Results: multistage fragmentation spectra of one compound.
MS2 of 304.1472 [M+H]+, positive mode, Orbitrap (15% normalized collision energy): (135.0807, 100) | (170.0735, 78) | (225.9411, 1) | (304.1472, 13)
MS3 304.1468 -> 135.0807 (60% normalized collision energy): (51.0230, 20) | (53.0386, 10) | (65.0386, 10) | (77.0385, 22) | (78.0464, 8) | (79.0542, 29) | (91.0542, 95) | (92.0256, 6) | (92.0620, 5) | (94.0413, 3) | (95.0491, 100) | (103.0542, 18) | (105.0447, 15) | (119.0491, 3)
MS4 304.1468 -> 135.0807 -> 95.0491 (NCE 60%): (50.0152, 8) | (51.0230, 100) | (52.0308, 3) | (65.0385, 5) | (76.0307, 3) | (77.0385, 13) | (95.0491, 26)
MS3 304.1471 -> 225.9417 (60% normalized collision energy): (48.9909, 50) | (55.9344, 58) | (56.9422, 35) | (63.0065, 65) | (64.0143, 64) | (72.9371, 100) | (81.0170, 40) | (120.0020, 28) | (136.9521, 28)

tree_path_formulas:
C18H23ClNO+ -(C9H12ClN)-> C9H11O+ -(C3H4)-> C6H7O+
Which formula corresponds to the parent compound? C18H22ClNO. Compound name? Tecalcet. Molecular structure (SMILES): COc1cccc(C(C)NCCCc2ccccc2Cl)c1.
